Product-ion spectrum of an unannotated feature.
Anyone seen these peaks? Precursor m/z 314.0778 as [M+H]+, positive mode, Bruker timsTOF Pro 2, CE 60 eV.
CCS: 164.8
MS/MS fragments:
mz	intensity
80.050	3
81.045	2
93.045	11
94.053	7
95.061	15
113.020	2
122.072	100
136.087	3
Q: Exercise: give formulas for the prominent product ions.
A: 122.072 C6H8N3+; 95.061 C5H7N2+; 94.053 C5H6N2+
Q: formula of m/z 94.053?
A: C5H6N2+
Q: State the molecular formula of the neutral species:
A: C13H13F2N3O2S
Q: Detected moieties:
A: sulfonamide, benzene ring, aryl fluoride
Q: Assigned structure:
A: CCN(c1ccc(C)nn1)S(=O)(=O)c1ccc(F)c(F)c1
